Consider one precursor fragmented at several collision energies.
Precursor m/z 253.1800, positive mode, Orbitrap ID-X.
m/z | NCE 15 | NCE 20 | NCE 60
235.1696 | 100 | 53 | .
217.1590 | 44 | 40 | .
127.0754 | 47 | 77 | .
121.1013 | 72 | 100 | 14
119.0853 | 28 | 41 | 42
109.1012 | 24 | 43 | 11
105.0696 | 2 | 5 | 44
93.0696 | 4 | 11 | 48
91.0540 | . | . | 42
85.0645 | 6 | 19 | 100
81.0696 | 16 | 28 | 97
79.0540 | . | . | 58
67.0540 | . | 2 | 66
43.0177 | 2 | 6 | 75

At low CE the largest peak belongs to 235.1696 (C15H23O2+); by high CE, 85.0645 (C5H9O+) is largest.
Ion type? [M+H]+
Peak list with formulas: 235.1696 C15H23O2+, 217.1590 C15H21O+, 127.0754 C7H11O2+, 121.1013 C9H13+, 119.0853 C9H11+, 109.1012 C8H13+, 105.0696 C8H9+, 93.0696 C7H9+
Formula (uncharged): C15H24O3
Class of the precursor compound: Lipids and lipid-like molecules > Fatty Acyls > Fatty acids and conjugates
Structure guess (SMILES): C=C(C=CC(CCC(=O)O)C(C)C)CCC(C)=O
